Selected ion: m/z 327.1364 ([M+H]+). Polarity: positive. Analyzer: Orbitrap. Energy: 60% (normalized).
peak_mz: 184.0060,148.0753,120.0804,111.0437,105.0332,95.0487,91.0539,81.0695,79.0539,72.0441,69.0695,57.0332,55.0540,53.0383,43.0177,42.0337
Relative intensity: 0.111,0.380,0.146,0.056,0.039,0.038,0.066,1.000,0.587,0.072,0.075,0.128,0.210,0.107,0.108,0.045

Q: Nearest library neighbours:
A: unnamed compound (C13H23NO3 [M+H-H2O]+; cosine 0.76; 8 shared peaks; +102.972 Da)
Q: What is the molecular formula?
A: C15H22N2O4S
Q: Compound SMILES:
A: CN(C)C(=O)c1cccc(S(=O)(=O)NC2CCCOCC2)c1
Q: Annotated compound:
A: N,N-dimethyl-3-[(oxepan-4-yl)sulfamoyl]benzamide
